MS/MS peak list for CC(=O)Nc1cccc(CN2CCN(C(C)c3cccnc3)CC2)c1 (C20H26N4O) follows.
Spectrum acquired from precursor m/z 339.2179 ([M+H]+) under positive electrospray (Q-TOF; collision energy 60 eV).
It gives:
```
191.1183,24 = C11H15N2O+
148.0764,250 = C9H10NO+
108.0816,26 = C7H10N+
107.0494,31
106.0657,999 = C7H8N+
84.0688,24 = C4H8N2+
80.0498,30 = C5H6N+
79.0547,143 = C6H7+
78.0341,137 = C5H4N+
77.0391,147 = C6H5+
```
CCS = 183.0
